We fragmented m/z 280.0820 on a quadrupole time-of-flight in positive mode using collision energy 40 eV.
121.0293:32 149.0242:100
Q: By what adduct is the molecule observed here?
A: [M+H]+
Q: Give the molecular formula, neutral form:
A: C13H13NO6
Q: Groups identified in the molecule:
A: carboxylic acid, amide, benzene ring, morpholine
Q: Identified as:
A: 4-(1,3-dioxaindane-5-carbonyl)morpholine-2-carboxylic acid
Q: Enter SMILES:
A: O=C(O)C1CN(C(=O)c2ccc3c(c2)OCO3)CCO1
